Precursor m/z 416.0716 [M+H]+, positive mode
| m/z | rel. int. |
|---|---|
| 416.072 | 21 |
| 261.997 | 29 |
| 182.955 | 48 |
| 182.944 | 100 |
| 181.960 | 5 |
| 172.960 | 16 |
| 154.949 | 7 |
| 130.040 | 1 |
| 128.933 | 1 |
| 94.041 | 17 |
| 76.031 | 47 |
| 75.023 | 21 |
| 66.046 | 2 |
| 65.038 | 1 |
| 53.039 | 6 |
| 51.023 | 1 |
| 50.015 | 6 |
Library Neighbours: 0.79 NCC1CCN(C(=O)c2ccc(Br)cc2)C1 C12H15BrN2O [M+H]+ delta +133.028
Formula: C18H18BrN5O2
Smiles: CCCc1cc(=O)nc(-n2nc(C)cc2NC(=O)c2ccccc2Br)[nH]1
Instrument: Orbitrap ID-X, MSn scans merged into one pseudo-MS2
Collision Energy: stepped or merged NCE 20/30/40/60
